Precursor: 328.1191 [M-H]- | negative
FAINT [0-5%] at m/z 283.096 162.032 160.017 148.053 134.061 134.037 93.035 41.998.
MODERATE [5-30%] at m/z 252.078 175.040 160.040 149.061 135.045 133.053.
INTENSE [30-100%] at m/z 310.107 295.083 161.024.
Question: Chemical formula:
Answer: C18H19NO5
Question: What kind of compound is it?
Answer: Hydroxycinnamic acids and derivatives
Question: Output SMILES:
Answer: COc1cc(C=CC(=O)NCC(O)c2ccc(O)cc2)ccc1O
Question: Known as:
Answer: N-trans-Feruloyloctopamine
Question: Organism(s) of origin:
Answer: Solanum melongena, Caroxylon tetrandrum, Solanum tuberosum, among others
Question: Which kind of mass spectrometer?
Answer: Orbitrap ID-X
Question: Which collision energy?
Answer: NCE 30
